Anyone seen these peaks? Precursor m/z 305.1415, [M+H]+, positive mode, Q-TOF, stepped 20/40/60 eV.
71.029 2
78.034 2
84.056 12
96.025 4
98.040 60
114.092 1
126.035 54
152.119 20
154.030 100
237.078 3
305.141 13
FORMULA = C15H17FN4O2
FRAGMENTS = 154.030 C7H5FNO2+; 152.119 C8H14N3+; 126.035 C6H5FNO+; 98.040 C5H5FN+; 96.025 C5H3FN+; 84.056 C3H6N3+
SMILES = O=C(Cn1cc(F)ccc1=O)Nc1ccnn1C1CCCC1
